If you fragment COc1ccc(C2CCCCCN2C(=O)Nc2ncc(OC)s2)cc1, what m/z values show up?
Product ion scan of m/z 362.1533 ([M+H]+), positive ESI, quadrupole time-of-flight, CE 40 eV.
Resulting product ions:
88.0095 11 C2H4N2S+
89.0064 5
116.0044 47 C3H4N2OS+
121.0652 24 C8H9O+
131.0278 100 C4H7N2OS+
141.9834 3 C4H2N2O2S+
157.0070 12 C5H5N2O2S+
